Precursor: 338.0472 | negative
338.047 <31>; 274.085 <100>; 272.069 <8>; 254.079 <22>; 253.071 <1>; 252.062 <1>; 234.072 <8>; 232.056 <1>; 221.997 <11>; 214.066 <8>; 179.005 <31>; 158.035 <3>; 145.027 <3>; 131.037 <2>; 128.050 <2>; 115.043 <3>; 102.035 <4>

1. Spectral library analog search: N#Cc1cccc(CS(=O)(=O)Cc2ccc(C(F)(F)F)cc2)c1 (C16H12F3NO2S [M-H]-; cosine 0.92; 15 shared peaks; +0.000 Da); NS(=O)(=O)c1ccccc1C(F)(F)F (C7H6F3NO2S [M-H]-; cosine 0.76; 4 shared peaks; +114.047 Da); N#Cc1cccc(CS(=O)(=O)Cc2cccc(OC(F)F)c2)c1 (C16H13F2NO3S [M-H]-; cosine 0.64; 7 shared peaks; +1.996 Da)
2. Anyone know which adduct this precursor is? [M-H]-
3. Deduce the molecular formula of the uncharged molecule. C16H12F3NO2S
4. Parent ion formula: C16H11F3NO2S-
5. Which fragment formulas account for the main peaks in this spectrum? 221.997 C8H5F3O2S-, 179.005 C8H5NO2S-, 102.035 C7H4N-
6. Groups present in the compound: sulfone, nitrile, benzene ring, trifluoromethyl
7. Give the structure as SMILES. c1c(CS(=O)(=O)Cc2cccc(C#N)c2)cccc1C(F)(F)F
8. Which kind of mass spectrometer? Bruker timsTOF Pro 2
9. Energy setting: 20/40/60 eV combined
10. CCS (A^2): 168.7
